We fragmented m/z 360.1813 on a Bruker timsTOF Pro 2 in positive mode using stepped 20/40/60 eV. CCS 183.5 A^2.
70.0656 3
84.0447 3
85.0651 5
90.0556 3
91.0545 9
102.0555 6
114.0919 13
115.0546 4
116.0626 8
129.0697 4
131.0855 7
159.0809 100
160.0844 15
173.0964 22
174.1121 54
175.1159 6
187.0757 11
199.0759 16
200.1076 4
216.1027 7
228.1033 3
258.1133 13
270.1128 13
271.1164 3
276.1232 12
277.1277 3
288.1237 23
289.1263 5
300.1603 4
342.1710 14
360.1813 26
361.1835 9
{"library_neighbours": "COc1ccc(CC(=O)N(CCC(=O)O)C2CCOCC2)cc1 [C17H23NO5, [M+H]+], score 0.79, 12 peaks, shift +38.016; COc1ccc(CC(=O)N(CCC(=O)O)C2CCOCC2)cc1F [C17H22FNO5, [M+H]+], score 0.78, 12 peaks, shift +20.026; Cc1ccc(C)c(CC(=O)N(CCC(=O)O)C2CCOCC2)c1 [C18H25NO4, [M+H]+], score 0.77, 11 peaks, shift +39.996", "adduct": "[M+H]+", "candidate_formulas": "C15H28F3NO3S (-0.5 ppm), C20H25NO5 (+2.1 ppm), C18H30FNOS2 (-3.5 ppm); 53 CHNOPSFCl formulas within 10 ppm", "formula": "C20H25NO5", "groups": "carboxylic acid; amide; benzene ring; furan", "smiles": "Cc1cc2occ(CC(=O)N(CCC(=O)O)C3CCOCC3)c2cc1C", "name": "3-[2-(5,6-dimethyl-1-benzofuran-3-yl)-N-(oxan-4-yl)acetamido]propanoic acid"}
